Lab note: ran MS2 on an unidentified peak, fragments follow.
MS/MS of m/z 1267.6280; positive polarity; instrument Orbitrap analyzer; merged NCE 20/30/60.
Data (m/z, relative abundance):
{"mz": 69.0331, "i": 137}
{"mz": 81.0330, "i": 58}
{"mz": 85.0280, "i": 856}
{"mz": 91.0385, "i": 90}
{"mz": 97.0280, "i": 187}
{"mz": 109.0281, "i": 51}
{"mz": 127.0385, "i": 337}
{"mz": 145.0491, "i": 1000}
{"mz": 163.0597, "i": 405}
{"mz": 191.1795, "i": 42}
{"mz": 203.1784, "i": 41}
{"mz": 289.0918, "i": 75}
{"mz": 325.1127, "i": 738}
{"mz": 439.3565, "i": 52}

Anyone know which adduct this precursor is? [M+H]+. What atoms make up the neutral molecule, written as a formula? C60H98O28. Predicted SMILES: CC1(C)CCC2(C(=O)OC3OC(CO)C(O)C(O)C3O)CCC3(C)C(=CCC4C5(C)CCC(OC6OC(CO)C(O)C(OC7OC(CO)C(O)C(OC8OC(CO)C(O)C(O)C8O)C7O)C6OC6OC(CO)C(O)C(O)C6O)C(C)(C)C5CCC43C)C2C1. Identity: Congmunoside X. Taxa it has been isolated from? Aralia elata.
